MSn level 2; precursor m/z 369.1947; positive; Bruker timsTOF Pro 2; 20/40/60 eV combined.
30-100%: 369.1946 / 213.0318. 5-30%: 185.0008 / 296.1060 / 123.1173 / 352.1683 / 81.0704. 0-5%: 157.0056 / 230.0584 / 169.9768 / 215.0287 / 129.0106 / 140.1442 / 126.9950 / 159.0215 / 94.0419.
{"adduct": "[M+H]+", "neutral_mass": "368.1867", "formula": "C19H29ClN2O3", "smiles": "C1(NC(=O)c2cc(Cl)c(OCC)c(OC)c2)CC(C)(C)NC(C)(C)C1", "name": "3-chloro-4-ethoxy-5-methoxy-N-(2,2,6,6-tetramethylpiperidin-4-yl)benzamide"}
